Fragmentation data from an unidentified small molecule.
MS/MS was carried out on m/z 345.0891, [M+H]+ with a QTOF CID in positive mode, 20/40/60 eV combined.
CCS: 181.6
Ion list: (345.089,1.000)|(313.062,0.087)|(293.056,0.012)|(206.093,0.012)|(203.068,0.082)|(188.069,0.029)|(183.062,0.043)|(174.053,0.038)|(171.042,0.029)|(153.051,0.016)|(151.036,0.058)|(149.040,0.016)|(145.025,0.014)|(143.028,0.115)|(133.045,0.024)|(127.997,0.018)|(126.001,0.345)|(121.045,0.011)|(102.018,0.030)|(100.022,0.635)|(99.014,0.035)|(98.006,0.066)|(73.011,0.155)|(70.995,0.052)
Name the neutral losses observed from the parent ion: CH4O (methanol) to 313.062
Neutral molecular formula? C15H15F3N2O2S
Putative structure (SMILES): COCC(NC(=O)c1scnc1C)c1cccc(C(F)(F)F)c1
